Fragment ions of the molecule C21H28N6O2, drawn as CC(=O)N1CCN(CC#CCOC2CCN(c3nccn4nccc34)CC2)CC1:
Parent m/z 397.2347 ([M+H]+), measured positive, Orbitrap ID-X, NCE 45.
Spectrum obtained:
137.1071	37	C8H13N2+
147.0663	999	C7H7N4+
173.0821	76	C9H9N4+
201.1132	748	C11H13N4+
271.1555	22	C15H19N4O+
355.2233	20	C19H27N6O+
397.2339	66	C21H29N6O2+
